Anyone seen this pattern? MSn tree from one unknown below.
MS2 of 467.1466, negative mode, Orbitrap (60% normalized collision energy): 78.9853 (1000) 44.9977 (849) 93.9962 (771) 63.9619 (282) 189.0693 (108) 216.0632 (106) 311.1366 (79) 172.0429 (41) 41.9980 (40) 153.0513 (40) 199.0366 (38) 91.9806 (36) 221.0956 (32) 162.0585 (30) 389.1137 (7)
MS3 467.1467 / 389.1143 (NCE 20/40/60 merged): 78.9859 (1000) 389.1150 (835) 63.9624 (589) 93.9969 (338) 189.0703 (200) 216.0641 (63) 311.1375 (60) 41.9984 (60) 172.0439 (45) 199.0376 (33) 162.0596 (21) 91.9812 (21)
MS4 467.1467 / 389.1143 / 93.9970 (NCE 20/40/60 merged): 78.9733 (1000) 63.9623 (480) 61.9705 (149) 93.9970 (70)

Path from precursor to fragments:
C19H26F3N2O6S-, minus C2H6O3 gives C17H20F3N2O3S-, minus C16H16F3NO gives CH4NO2S-
adduct	[M+HCOO]-
formula	C18H25F3N2O4S
smiles	COC1(CNC(=O)CCc2ccc(C(F)(F)F)cc2)CCN(S(C)(=O)=O)CC1
